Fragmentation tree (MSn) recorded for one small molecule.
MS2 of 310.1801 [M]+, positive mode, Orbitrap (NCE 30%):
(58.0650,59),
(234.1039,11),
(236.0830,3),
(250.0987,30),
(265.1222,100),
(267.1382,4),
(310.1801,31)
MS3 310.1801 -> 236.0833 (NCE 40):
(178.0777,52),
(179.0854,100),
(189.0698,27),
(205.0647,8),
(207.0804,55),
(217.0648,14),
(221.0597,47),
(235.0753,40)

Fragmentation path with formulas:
C20H24NO2+ -(C4H12N)-> C16H12O2+
Formula:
C20H24NO2+
Report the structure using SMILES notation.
COc1cc2c3c(c1OC)-c1ccccc1CC3[N+](C)(C)CC2
Chemical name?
N-Methylnuciferine
